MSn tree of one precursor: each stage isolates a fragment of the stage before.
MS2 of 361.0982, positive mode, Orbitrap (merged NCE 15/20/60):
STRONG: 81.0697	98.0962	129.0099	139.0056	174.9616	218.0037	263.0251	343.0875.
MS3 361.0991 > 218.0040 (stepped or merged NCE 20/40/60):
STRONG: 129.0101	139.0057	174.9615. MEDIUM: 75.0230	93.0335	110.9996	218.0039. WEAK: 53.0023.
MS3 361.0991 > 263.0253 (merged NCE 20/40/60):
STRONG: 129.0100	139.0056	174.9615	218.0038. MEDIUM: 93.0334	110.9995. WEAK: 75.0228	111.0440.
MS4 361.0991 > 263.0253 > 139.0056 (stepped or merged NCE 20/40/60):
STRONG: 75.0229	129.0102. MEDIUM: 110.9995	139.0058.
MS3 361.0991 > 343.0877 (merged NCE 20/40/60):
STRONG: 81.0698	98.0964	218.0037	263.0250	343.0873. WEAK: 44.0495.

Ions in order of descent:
C15H22ClN2O4S+ -(C7H13NO2)-> C8H9ClNO2S+
C15H22ClN2O4S+ -(C6H10O)-> C9H12ClN2O3S+
C15H22ClN2O4S+ -(H2O)-> C15H20ClN2O3S+
ADDUCT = [M+H]+
FORMULA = C15H21ClN2O4S
SMILES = c1cc(Cl)ccc1S(=O)(=O)NC(C)C(=O)NCC1(O)CCCC1
